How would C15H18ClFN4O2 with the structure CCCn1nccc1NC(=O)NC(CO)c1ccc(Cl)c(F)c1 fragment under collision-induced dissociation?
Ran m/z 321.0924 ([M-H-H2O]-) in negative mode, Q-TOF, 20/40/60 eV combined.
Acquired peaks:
{"mz": 82.041, "int": 52} {"mz": 108.985, "int": 28} {"mz": 124.088, "int": 65} {"mz": 128.991, "int": 100} {"mz": 170.018, "int": 74} {"mz": 195.998, "int": 4} {"mz": 321.092, "int": 5}
